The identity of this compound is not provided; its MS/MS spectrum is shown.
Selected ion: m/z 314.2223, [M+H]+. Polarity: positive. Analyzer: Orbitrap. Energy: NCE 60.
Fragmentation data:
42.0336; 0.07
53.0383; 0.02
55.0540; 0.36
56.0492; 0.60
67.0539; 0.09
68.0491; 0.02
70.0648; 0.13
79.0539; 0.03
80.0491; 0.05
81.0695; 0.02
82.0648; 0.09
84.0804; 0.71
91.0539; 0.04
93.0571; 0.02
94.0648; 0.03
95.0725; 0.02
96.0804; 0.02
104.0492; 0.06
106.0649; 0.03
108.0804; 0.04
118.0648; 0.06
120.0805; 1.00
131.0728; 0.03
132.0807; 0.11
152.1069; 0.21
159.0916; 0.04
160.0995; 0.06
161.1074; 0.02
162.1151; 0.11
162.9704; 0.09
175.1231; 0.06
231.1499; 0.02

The [M+H]+ assignment implies a neutral mass of 314.2223 - 1.0073 = 313.2150 Da.
5 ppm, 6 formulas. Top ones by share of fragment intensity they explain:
C9H25F2N9O 0.0 ppm, 50%
C19H27N3O -1.2 ppm, 98%
C14H27F4N3 +2.9 ppm, 44%
C12H24FN9 +3.7 ppm, 91%
C16H28FN3O2 -4.9 ppm, 87%
m/z 152.1069 is explained by C19H27N3O as C9H14NO+; no subformula of C12H24FN9 matches it.
Scoring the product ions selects C19H27N3O (mass error -1.2 ppm, RDBE 8).
Interpretation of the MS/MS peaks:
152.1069 C9H14NO+, loss of C10H14N2
132.0807 C9H10N+, loss of C10H18N2O
120.0805 C8H10N+, loss of C11H18N2O
84.0804 C5H10N+, loss of C14H18N2O; tetrahydropyridinium (piperidine type)
70.0648 C4H8N+, loss of C15H20N2O
56.0492 C3H6N+, loss of C16H22N2O
55.0540 C4H7+, loss of C15H21N3O
Fragment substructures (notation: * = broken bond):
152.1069 *CC#CCOC1CCNCC1
84.0804 *C1CCNCC1
70.0648 *CCNCC*
Taken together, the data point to C(#CCN1CCN(c2ccccc2)CC1)COC1CCNCC1 (C19H27N3O).
